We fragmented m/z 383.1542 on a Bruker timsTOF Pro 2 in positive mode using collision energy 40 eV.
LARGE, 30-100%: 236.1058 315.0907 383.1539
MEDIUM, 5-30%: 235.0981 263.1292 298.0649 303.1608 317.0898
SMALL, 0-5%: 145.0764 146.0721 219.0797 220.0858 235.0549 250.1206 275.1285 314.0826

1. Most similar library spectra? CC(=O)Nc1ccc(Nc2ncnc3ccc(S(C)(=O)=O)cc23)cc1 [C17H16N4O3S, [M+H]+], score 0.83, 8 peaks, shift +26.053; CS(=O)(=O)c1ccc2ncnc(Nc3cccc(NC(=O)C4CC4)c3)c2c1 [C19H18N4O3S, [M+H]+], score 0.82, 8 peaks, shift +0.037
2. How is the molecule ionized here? [M+H]+
3. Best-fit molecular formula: C20H22N4O2S
4. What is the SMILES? CS(=O)(=O)c1ccc2ncnc(Nc3cccc(NC4CCCC4)c3)c2c1
